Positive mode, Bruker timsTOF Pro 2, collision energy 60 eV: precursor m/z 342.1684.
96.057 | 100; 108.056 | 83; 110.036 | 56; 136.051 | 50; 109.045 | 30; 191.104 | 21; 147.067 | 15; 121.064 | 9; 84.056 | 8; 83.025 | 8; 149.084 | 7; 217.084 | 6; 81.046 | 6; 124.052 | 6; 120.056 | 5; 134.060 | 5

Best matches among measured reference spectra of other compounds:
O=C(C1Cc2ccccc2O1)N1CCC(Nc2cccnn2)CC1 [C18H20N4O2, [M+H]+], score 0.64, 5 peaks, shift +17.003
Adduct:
[M+H]+
Formula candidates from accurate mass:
C15H32ClNOS2 (-0.8 ppm), C16H19N7O2 (+3.2 ppm), C13H23N7O2S (-6.7 ppm), C10H24ClN7O4 (+9.7 ppm); 43 CHNOPSFCl formulas within 10 ppm
Anyone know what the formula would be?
C16H19N7O2
Key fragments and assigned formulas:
136.051 C6H6N3O+, 108.056 C5H6N3+, 96.057 C4H6N3+
Which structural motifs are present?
amide; methoxy; benzene ring; pyrazole
Compound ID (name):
N-(2-methoxyphenyl)-3-methyl-5-{[(2-methyl-2H-1,2,3-triazol-4-yl)methyl]amino}-1H-pyrazole-4-carboxamide
Can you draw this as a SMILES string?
c1ccc(OC)c(NC(=O)c2c(C)n[nH]c2NCc2cnn(C)n2)c1
